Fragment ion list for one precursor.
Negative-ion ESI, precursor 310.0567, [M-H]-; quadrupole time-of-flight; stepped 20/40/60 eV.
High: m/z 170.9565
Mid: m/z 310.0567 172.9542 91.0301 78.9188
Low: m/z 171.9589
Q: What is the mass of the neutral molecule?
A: 311.0633
Q: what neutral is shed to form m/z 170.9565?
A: C8H13NO
Q: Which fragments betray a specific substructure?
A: 78.9188 = bromide
Q: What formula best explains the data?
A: C13H18BrN3O
Q: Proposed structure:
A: CC1(C)CCCC1NC(=O)Nc1ccncc1Br
